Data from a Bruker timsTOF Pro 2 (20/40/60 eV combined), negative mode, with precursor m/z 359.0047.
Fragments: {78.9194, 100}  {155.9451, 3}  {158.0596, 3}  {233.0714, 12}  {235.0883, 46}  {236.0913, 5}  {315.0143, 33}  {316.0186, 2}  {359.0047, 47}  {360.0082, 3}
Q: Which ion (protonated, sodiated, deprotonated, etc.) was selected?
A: [M-H]-
Q: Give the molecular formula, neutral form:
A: C16H13BrN2O3
Q: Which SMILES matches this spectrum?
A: c12ccccc1CC(C(=O)O)N(C(=O)c1cncc(Br)c1)C2
